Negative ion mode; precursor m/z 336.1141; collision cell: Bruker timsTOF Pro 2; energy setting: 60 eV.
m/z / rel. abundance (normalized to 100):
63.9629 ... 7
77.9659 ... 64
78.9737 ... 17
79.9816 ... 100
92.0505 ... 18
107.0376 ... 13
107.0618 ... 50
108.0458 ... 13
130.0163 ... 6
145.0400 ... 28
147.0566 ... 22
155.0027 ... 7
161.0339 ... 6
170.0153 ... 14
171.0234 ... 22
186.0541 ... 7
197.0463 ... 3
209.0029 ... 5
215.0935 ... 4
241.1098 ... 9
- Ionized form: [M-H]-
- Neutral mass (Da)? 337.1209
- What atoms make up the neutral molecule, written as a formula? C14H19N5O3S
- Canonical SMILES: c1c(CN(C)C(=O)c2cc(S(N)(=O)=O)cnc2C)cnn1CC
